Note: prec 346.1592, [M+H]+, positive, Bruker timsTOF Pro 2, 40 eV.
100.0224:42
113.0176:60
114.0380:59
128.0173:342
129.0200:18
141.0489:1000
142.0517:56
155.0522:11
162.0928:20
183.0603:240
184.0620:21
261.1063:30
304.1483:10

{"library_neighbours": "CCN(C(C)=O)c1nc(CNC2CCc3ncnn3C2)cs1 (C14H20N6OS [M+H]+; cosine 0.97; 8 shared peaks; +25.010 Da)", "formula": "C18H23N3O2S", "precursor_ion": "C18H24N3O2S+", "smiles": "CCN(C(C)=O)c1nc(CN2CCOc3ccc(C)cc3C2)cs1"}
